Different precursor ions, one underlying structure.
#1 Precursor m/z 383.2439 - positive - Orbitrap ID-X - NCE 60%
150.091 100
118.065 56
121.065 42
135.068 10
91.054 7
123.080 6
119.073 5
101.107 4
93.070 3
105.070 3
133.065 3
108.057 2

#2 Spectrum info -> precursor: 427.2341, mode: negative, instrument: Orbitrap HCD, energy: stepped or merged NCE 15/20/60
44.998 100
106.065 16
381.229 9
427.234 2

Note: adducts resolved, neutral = 382.2366 from 383.2439 as [M+H]+; 382.2359 from 427.2341 as [M+HCOO]-.
Question: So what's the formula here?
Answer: C22H30N4O2
Question: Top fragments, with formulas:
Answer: from the [M+HCOO]- precursor, 381.229 C22H29N4O2-; 106.065 C7H8N-
Question: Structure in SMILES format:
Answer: COc1ccc(C(CNC(=O)Nc2cccc(C)c2)N2CCN(C)CC2)cc1
